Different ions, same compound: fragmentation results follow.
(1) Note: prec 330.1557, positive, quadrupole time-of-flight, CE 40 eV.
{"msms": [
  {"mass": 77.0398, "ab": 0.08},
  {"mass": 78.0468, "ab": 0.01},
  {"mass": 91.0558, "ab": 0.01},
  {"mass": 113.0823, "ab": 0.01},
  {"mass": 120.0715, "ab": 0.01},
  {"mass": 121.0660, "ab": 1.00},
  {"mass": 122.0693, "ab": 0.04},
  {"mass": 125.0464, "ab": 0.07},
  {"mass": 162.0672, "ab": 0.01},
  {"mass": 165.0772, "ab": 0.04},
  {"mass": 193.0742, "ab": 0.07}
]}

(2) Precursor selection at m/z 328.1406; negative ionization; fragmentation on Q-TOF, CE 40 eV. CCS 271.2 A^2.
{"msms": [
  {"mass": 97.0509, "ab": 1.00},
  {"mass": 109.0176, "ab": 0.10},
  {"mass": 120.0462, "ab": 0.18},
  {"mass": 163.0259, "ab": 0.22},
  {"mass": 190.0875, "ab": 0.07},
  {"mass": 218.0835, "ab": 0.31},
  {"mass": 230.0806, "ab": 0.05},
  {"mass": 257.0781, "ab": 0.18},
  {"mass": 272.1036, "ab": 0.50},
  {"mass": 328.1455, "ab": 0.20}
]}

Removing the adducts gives 329.1484 from 330.1557 as [M+H]+, 329.1479 from 328.1406 as [M-H]-.
- What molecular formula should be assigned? C16H19N5O3
- Give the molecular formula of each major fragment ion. from the [M-H]- precursor, 218.0835 C12H12NO3-; 190.0875 C11H12NO2-; 163.0259 C6H3N4O2-; 120.0462 C7H6NO-; 97.0509 C3H5N4-
- Identify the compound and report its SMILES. COc1ccc(CN2CC(C(=O)Nc3nncn3C)CC2=O)cc1
